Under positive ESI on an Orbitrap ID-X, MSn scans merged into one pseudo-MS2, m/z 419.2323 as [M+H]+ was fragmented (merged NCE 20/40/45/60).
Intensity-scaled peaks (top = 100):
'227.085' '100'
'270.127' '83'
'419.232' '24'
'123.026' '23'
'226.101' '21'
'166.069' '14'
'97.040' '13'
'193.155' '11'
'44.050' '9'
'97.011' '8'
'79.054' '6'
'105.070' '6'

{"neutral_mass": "418.2250", "formula": "C18H34N4O5S", "smiles": "NCCOCCOCCOCCNC(=O)CCCCC1SCC2NC(=O)NC21", "name": "Biotin-PEG3-Amine"}
